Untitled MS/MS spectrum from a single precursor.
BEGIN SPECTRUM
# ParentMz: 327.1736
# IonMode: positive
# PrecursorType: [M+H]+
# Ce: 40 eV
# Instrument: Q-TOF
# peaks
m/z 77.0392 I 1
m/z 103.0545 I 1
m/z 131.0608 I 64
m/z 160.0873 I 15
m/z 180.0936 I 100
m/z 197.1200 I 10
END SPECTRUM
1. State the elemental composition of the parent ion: C17H20FN6+
2. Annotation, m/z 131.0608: C8H7N2+
3. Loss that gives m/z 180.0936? C8H9N3
4. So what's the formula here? C17H19FN6
5. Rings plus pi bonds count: 11
6. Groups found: secondary amine; benzene ring; pyrrolidine; pyrazole
7. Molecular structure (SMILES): FC1CC(CNCc2cccc3cn[nH]c23)N(c2cccnn2)C1
